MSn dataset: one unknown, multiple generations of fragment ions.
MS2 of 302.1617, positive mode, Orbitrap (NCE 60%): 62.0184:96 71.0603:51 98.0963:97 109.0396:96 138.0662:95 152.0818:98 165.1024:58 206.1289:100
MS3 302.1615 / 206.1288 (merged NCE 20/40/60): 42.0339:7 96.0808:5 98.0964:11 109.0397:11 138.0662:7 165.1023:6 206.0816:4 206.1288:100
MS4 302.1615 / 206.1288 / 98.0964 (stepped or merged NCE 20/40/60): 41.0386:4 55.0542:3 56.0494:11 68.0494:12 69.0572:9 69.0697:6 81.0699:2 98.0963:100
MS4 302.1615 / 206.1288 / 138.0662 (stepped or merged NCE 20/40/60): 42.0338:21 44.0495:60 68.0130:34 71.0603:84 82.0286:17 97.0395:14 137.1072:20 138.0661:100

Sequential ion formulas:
C15H20N5O2+, minus C4H4N2O gives C11H16N3O+, minus C5H4N2O gives C6H12N+
C15H20N5O2+, minus C4H4N2O gives C11H16N3O+, minus C5H8 gives C6H8N3O+
ADDUCT: [M+H]+
FORMULA: C15H19N5O2
SMILES: c1cnc(OCC2CCN(c3cc(=O)n(C)cn3)CC2)cn1
